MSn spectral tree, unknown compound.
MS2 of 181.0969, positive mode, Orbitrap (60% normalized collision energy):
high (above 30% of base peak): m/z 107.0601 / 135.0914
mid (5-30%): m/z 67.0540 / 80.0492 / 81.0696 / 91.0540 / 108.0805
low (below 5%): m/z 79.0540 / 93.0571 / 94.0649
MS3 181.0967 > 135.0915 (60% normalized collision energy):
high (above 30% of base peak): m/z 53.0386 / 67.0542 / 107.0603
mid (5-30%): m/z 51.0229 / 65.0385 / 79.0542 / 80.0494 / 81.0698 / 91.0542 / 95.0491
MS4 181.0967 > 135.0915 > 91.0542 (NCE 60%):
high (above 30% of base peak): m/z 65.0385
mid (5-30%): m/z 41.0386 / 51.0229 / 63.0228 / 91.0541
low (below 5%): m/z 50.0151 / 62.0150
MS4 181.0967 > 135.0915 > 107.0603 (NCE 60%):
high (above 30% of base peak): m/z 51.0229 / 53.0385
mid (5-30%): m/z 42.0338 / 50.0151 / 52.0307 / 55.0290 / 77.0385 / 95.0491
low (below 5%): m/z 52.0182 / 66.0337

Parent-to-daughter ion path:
C9H13N2O2+ -(CH2O2)-> C8H11N2+ -(CH4N2)-> C7H7+
C9H13N2O2+ -(CH2O2)-> C8H11N2+ -(C2H4)-> C6H7N2+
Q: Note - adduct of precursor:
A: [M+H]+
Q: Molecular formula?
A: C9H12N2O2
Q: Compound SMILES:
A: O=C(O)Cc1n[nH]c2c1CCCC2
